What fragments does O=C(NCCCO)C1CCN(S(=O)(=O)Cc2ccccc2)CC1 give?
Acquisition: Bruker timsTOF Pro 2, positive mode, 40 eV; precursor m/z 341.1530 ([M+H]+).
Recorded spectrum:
| m/z | rel. int. | ion |
|---|---|---|
| 91.055 | 100 | C7H7+ |
| 112.022 | 23 | C5H6NS+ |
| 82.065 | 7 | C5H8N+ |
| 202.123 | 6 |  |
| 112.076 | 3 | C6H10NO+ |
CCS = 172.7
